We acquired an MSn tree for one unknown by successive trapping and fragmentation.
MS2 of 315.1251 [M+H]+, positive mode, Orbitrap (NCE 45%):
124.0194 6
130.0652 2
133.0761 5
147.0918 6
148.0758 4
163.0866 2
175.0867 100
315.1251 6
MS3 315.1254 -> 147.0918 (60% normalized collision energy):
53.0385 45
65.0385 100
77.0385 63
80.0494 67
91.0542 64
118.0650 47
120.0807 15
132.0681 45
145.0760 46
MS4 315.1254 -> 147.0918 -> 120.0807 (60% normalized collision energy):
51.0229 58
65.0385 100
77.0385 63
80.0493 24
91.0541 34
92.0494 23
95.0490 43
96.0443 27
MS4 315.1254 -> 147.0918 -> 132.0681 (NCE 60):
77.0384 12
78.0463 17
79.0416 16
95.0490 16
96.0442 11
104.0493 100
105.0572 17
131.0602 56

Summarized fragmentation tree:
C16H16FN4O2+ -(C7H5FN2O2)-> C9H11N2+ -(CHN)-> C8H10N+
C16H16FN4O2+ -(C7H5FN2O2)-> C9H11N2+ -(CH3)-> C8H8N2+
1. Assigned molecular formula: C16H15FN4O2
2. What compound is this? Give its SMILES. O=C(NCc1cncc(N2CCCC2=O)c1)c1cncc(F)c1
3. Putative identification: 5-fluoro-N-{[5-(2-oxopyrrolidin-1-yl)pyridin-3-yl]methyl}pyridine-3-carboxamide
